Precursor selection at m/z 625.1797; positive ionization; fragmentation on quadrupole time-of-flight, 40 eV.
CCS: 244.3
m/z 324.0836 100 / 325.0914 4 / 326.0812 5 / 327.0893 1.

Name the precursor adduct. [2M+Na]+. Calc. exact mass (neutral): 301.0948. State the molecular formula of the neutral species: C14H17F2NO2S.
